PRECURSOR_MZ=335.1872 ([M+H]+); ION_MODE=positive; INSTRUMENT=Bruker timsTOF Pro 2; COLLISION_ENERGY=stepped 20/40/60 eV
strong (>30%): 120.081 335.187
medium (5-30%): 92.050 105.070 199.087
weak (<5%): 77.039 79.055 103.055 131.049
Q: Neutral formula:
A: C20H22N4O
Q: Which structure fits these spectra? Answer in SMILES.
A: Cc1cccnc1CCNC(=O)c1ccn(CCc2ccccc2)n1
